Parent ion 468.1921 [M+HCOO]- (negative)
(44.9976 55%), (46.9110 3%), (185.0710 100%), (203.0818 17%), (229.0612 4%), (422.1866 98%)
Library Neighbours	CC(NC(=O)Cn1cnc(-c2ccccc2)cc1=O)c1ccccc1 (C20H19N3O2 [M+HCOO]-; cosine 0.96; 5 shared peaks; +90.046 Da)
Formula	C27H25N3O2
Fragments	422.1866 C27H24N3O2-, 185.0710 C11H9N2O-
Smiles	O=C(Cn1cnc(-c2ccccc2)cc1=O)NCCC(c1ccccc1)c1ccccc1
Instrument	Orbitrap ID-X
Collision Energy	NCE 20
